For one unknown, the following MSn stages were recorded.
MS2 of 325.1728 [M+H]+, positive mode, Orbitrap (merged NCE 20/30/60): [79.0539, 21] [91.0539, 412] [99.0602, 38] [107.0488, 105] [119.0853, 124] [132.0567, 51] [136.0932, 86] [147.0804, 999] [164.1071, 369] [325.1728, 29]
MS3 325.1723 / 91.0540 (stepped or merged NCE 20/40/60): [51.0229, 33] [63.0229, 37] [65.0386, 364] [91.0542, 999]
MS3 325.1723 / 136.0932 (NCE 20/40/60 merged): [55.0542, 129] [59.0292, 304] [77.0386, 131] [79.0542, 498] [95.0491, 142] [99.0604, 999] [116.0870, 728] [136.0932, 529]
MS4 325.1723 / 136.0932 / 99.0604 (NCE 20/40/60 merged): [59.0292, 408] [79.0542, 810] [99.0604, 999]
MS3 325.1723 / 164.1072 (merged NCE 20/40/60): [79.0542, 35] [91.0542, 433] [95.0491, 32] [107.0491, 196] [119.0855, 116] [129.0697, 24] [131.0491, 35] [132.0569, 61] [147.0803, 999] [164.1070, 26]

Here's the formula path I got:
C17H23F2N2O2+, minus C10H16F2N2O2 gives C7H7+
C17H23F2N2O2+, minus C11H11NO2 gives C6H12F2N+, minus FH4N gives C6H8F+
C17H23F2N2O2+, minus C7H9F2NO gives C10H14NO+
formula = C17H22F2N2O2
smiles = O=C(NCC1CCOc2ccccc21)NC1CCC(F)(F)CC1
